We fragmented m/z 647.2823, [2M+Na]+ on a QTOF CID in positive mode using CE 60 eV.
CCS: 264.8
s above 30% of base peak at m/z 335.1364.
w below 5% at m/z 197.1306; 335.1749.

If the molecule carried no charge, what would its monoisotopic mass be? 312.1474. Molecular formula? C18H20N2O3. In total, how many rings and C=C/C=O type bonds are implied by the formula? 10. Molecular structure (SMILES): n1c(C(=O)N2CCC(CO)(c3ccccc3)C2)coc1C1CC1.
